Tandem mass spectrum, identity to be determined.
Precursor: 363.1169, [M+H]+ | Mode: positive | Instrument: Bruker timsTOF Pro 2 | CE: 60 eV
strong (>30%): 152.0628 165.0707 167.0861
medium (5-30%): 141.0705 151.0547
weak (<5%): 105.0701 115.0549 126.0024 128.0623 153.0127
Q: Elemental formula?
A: C21H18N2O2S
Q: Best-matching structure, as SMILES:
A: O=c1c2sccc2ncn1CCOC(c1ccccc1)c1ccccc1
